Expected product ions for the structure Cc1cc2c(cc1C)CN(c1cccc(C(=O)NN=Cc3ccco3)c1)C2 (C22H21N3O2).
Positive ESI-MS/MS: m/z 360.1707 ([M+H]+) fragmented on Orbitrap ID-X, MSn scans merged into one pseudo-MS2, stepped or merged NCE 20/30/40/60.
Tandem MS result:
360.170,354 C22H22N3O2+
265.133,52 C17H17N2O+
250.122,999 C17H16NO+
249.139,265 C17H17N2+
248.131,79 C17H16N2+
247.123,329 C17H15N2+
232.099,164 C16H12N2+
231.092,60 C16H11N2+
224.143,48 C16H18N+
222.128,365 C16H16N+
221.120,142 C16H15N+
207.104,311 C15H13N+
206.096,190 C15H12N+
192.081,76
165.070,83
132.093,43 C10H12+
129.045,60 C8H5N2+
119.085,89 C9H11+
94.029,210 C5H4NO+
81.033,58
